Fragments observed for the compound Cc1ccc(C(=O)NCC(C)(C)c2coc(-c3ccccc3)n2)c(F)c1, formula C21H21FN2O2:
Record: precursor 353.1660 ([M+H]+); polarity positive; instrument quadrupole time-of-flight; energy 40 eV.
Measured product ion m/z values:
idx	m/z	Abund	Ion
1	77.039	2	C6H5+
2	105.034	34	C7H5O+
3	109.045	6	C7H6F+
4	137.040	100	C8H6FO+
5	172.113	3	C12H14N+
6	188.108	3
7	200.108	8
Collision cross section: 183.7
